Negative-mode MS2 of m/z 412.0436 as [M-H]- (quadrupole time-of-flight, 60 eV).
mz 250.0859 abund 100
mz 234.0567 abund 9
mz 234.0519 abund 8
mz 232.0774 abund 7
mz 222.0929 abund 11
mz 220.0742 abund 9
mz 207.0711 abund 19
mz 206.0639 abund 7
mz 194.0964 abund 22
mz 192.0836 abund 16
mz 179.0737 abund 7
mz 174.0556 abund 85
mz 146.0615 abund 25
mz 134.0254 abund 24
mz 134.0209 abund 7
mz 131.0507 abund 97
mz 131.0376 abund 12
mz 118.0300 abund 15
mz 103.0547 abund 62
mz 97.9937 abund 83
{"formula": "C19H15N3O4S2", "smiles": "c1cccc2oc(C(=O)Nc3ccc(S(=O)(=O)Nc4nccs4)cc3)c(C)c12"}
